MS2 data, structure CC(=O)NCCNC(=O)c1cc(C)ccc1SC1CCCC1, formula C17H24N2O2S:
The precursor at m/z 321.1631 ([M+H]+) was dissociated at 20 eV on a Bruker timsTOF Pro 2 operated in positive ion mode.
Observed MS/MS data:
  m/z (Th)  INTENSITY      label
   163.058          2   C10H11S+
   175.058          3   C11H11S+
   201.074        100   C13H13S+
   203.072          6
   219.084         42  C13H15OS+
   221.082          3
   253.101          3 C12H17N2O2S+
   321.164         15 C17H25N2O2S+
